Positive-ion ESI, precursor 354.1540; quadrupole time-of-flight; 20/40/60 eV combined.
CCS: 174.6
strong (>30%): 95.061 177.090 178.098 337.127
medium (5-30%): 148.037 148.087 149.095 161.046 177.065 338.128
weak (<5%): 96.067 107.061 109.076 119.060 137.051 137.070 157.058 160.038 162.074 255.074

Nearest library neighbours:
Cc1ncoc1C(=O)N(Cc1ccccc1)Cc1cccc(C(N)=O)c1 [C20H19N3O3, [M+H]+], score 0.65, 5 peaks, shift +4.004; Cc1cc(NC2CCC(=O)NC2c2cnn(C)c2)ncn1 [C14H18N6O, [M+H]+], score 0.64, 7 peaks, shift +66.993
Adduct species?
[M+H]+
Which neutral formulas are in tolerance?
C16H18F3N5O (+1.1 ppm), C13H28ClN5S2 (-2.1 ppm), C14H26ClFN3O2P (+9.1 ppm); 55 CHNOPSFCl formulas within 10 ppm
Best-fit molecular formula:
C16H18F3N5O
Precursor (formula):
C16H19F3N5O+
functional_groups:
lactam; secondary amine; pyridine; pyrazole; trifluoromethyl
Structure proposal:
Cn1cc(C2NC(=O)CCC2NCc2ncccc2C(F)(F)F)cn1
